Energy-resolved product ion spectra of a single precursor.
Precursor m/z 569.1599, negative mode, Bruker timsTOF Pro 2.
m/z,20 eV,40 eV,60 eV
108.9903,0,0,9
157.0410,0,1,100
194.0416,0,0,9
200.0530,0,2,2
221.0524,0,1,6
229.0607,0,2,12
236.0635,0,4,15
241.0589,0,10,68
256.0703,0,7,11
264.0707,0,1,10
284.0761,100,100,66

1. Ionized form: [2M-H]-
2. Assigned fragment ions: 284.0761 C11H9F3N5O-; 264.0707 C11H8F2N5O-
3. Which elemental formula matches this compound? C11H10F3N5O
4. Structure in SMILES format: O=C(CC(F)(F)F)Nc1ccc(Cc2nnn[nH]2)cc1
